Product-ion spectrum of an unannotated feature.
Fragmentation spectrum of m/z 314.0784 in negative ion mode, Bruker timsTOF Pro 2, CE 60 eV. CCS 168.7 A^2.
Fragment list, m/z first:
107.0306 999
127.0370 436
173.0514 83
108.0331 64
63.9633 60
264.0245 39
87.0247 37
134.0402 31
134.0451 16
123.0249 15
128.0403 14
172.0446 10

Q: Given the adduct [M-H]-, what is the neutral mass? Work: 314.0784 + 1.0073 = 315.0857 Da.
Even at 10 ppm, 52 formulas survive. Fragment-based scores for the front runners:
C14H19FNO2PS -0.4 ppm, 100%
C13H15F2N3O2S +1.2 ppm, 100%
C10H16F3N3O3S -2.4 ppm, 95%
C13H18FN3OS2 -5.9 ppm, 97%
C14H16F2NO3P +6.6 ppm, 96%
Parsimony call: C13H15F2N3O2S (+1.2 ppm, RDBE 7) beats C14H19FNO2PS, which covers the fragments equally but needs more heteroatom kinds.
The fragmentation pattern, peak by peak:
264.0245 C11H7FN3O2S-, loss of C2H7F
134.0402 C3H8N3OS-, loss of C10H6F2O
127.0370 C7H5F2-, loss of C6H9N3O2S
107.0306 C7H4F-, loss of C6H10FN3O2S
63.9633 O2S-, loss of C13H14F2N3
Each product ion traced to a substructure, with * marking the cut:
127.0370 *c1cc(C)c(F)cc1F
It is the C13H15F2N3O2S compound drawn as c1(S(=O)(=O)Nc2cn(C)nc2CC)cc(C)c(F)cc1F.
